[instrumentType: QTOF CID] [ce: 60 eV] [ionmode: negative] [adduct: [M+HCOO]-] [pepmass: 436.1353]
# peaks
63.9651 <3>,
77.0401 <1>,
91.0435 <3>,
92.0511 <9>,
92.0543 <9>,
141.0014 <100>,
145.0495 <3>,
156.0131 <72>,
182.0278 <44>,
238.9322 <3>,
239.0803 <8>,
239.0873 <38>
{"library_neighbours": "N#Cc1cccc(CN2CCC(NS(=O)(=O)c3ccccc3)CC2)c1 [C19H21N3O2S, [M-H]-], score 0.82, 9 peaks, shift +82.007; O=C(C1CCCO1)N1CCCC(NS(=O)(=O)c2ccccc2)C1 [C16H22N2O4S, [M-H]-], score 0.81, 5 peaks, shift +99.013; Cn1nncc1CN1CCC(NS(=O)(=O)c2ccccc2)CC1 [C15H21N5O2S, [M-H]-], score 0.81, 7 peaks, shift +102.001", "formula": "C19H22FN3O3S", "precursor_ion": "C20H23FN3O5S-", "fragments": "182.0278 C8H8NO2S-; 141.0014 C6H5O2S-; 92.0543 C3H10NS-; 92.0511 C6H6N-", "smiles": "O=S(=O)(c1ccccc1)N1CCCN(C(=O)NCc2cccc(F)c2)CC1"}
